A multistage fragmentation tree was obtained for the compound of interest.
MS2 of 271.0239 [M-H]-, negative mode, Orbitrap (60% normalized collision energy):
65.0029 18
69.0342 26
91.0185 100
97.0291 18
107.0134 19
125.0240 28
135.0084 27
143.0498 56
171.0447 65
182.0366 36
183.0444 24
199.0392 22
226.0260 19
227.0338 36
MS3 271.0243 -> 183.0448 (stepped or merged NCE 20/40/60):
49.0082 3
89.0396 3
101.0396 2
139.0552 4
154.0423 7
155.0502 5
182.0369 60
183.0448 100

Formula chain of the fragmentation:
C14H7O6- -(C2O4)-> C12H7O2-
FORMULA: C14H8O6
SMILES: O=C(O)c1cc(O)c2c(=O)c3cc(O)ccc3oc2c1
